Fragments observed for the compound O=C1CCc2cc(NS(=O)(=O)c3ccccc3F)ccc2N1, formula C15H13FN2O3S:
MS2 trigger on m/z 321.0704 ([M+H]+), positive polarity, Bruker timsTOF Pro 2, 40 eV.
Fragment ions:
(107.0730,41) (C7H9N+)
(117.0575,21) (C8H7N+)
(133.0764,53) (C8H9N2+)
(135.0684,36) (C8H9NO+)
(144.0684,39) (C9H8N2+)
(161.0713,102) (C9H9N2O+)
(162.0795,1000)
Ion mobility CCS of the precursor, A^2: 177.9
